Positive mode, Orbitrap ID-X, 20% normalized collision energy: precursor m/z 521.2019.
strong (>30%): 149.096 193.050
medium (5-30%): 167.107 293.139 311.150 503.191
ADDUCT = [M+H]+
FORMULA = C26H32O11
FRAGMENTS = 503.191 C26H31O10+, 311.150 C16H23O6+, 293.139 C16H21O5+, 193.050 C10H9O4+, 167.107 C10H15O2+, 149.096 C10H13O+
CLASS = Saccharolipids
NP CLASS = Polyketides / Chromanes
SMILES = Cc1cc(=O)c2c(O)cc(OC3OC(COC(=O)C4=CCC(C(C)(C)O)CC4)C(O)C(O)C3O)cc2o1
NAME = cypellocarpin C
REPORTED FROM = Eucalyptus cypellocarpa, Eucalyptus camaldulensis, Eucalyptus globulus
